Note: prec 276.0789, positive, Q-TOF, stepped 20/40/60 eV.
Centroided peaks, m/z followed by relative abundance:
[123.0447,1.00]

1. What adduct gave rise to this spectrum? [M+H-CH3OH]+
2. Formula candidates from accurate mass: C16H18ClNO3 (+1.0 ppm), C12H19FNO5P (-2.1 ppm), C9H17N5O5S (+9.1 ppm); 48 CHNOPSFCl formulas within 10 ppm
3. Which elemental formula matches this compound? C16H18ClNO3
4. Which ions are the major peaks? 123.0447 C7H7O2+
5. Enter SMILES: COC(CNC(=O)c1c(C)coc1C)c1ccc(Cl)cc1
6. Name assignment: N-[2-(4-chlorophenyl)-2-methoxyethyl]-2,4-dimethylfuran-3-carboxamide
